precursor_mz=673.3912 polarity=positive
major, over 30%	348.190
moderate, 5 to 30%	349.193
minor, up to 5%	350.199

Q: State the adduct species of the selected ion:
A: [2M+Na]+
Q: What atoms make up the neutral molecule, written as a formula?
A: C16H27N3O4
Q: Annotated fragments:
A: 348.190 C16H27N3NaO4+
Q: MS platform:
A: Bruker timsTOF Pro 2
Q: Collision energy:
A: 20 eV
Q: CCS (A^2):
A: 246.7
